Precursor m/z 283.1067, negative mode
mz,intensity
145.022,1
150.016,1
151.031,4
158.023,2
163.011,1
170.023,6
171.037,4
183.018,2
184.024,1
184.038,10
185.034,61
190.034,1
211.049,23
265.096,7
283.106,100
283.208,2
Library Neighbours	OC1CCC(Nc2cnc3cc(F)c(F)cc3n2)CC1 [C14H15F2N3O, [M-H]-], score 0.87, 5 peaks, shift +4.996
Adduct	[M-H]-
Candidate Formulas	C14H15F3N2O (+1.2 ppm), C9H13FN8O2 (-2.0 ppm), C10H17N6O2P (-3.8 ppm), C14H18F2N2S (-6.7 ppm), C9H16N8OS (-9.9 ppm); 30 CHNOPSFCl formulas within 10 ppm
Formula	C14H15F3N2O
Groups	alcohol, aniline nitrogen, nitrile, benzene ring, trifluoromethyl
Smiles	N#Cc1ccc(NC2CCC(O)CC2)cc1C(F)(F)F
Instrument	Bruker timsTOF Pro 2
Collision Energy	20/40/60 eV combined
Ccs	163.0
